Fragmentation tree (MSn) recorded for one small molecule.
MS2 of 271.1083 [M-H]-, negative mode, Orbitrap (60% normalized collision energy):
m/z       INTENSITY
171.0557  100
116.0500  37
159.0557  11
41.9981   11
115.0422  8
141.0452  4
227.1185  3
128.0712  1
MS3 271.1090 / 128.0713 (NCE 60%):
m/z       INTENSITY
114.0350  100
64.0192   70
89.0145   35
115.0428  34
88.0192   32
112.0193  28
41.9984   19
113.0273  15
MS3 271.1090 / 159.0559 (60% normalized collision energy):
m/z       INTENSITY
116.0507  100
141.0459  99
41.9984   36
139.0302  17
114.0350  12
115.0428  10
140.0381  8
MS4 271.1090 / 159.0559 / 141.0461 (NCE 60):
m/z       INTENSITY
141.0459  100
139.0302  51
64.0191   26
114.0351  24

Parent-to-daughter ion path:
C15H15N2O3-, minus C9H5NO gives C6H10NO2-
C15H15N2O3-, minus C6H8O2 gives C9H7N2O-, minus H2O gives C9H5N2-
Formula	C15H16N2O3
Smiles	O=C(O)CC1CCCN1C(=O)c1ccc2cc[nH]c2c1
